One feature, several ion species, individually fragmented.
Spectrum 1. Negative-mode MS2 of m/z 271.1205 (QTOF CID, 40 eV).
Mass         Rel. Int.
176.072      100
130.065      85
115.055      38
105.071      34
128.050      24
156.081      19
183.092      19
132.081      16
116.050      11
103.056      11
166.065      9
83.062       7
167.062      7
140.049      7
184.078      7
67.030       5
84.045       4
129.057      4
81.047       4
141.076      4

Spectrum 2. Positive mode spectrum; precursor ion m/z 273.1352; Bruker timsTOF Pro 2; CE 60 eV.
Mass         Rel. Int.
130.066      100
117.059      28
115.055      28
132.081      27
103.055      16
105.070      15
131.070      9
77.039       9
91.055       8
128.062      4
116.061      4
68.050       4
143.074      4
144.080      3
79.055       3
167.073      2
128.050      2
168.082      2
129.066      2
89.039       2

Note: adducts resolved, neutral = 272.1278 from 271.1205 as [M-H]-; 272.1279 from 273.1352 as [M+H]+.
MolecularFormula: C14H16N4O2
What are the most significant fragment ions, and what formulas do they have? from the [M-H]- precursor, 176.072 C10H10NO2-, 130.065 C9H8N-, 128.050 C9H6N-, 115.055 C9H7-, 105.071 C8H9-
Assigned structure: Cn1cc(CN2Cc3ccccc3CC2C(=O)O)nn1
Annotated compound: 2-[(1-methyl-1H-1,2,3-triazol-4-yl)methyl]-1,2,3,4-tetrahydroisoquinoline-3-carboxylic acid
